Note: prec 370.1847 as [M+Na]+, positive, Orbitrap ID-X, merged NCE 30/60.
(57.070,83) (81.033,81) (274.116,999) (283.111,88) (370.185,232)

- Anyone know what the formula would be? C17H25N5O3
- Which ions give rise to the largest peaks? 274.116 C12H17N3NaO3+; 81.033 C5H5O+; 57.070 C4H9+
- Canonical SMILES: Cc1cc(C)n(CCC(=O)N2CCCC(OCc3nc(C)no3)C2)n1
- Name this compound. 3-(3,5-DIMETHYL-1H-PYRAZOL-1-YL)-1-{3-[(3-METHYL-1,2,4-OXADIAZOL-5-YL)METHOXY]PIPERIDIN-1-YL}PROPAN-1-ONE
